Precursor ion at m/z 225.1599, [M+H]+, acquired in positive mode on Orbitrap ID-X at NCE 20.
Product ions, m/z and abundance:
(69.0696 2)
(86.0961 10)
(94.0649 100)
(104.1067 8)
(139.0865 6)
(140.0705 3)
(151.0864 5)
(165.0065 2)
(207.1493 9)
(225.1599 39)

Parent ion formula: C12H21N2O2+
Which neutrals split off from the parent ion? H2O (water) to 207.1493
Anyone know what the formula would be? C12H20N2O2
Structure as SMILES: C(O)C(NC(=O)C(C)n1cccc1)C(C)C
